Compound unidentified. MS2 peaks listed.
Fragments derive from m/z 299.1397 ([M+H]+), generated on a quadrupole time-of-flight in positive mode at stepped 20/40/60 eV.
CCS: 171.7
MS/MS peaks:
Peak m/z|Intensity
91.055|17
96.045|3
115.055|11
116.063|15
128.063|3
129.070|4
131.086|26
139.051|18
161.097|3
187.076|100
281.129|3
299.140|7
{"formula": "C17H18N2O3", "smiles": "N(CCc1ccon1)C(=O)c1oc2c(C)ccc(C)c2c1C"}
